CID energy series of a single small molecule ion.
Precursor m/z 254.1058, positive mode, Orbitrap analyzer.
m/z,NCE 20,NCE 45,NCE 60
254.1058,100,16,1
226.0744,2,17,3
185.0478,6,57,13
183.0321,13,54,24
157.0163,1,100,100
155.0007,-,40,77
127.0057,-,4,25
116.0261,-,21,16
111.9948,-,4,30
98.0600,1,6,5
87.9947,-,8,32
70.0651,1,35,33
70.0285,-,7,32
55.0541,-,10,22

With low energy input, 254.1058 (C12H17ClN3O+) is the prominent product ion; with high energy input, 157.0163 (C6H6ClN2O+) is.
- Which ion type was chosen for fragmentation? [M+H]+
- Major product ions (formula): 226.0744 C10H13ClN3O+, 185.0478 C8H10ClN2O+, 183.0321 C8H8ClN2O+, 157.0163 C6H6ClN2O+, 155.0007 C6H4ClN2O+, 127.0057 C5H4ClN2+, 111.9948 C5H3ClN+, 70.0651 C4H8N+
- What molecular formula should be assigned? C12H16ClN3O
- Structure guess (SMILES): C1CCCN1C(=O)c1cnc(NCC)c(Cl)c1
